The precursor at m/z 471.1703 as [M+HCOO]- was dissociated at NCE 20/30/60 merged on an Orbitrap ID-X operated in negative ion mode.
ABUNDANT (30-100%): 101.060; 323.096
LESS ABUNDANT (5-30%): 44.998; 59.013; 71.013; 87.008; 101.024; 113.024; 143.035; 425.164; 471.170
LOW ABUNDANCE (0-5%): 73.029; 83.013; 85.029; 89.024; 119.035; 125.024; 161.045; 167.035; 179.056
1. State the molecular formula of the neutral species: C17H30O12
2. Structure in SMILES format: CCC(C)C(=O)OC1C(OC2OC(CO)C(O)C(O)C2O)OC(CO)C(O)C1O
